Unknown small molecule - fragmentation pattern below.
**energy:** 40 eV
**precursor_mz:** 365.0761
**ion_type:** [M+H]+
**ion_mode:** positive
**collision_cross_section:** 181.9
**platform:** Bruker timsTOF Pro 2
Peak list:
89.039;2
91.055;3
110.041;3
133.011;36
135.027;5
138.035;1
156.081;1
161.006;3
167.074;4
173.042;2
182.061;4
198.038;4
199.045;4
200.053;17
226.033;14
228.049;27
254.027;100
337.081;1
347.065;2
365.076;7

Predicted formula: C20H13FN2O2S. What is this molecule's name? N-(2-fluorophenyl)-2-(furan-2-yl)-4-phenyl-1,3-thiazole-5-carboxamide. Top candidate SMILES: O=C(Nc1ccccc1F)c1sc(-c2ccco2)nc1-c1ccccc1.
